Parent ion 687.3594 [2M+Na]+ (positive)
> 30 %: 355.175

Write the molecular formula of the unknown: C17H24N4O3
Instrument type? Bruker timsTOF Pro 2
Collision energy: 40 eV
Collision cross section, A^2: 256.0
